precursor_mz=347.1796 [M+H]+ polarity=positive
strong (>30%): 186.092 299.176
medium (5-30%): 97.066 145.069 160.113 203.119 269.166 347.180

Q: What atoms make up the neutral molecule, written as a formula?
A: C19H26N2O2S
Q: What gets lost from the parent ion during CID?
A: CH4S (methanethiol) to 299.176
Q: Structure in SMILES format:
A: CSC1(CNC(=O)N2CCC=C(c3ccccc3)C2)CCOCC1
Q: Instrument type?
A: Bruker timsTOF Pro 2
Q: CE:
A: 20 eV
Q: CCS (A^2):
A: 189.7
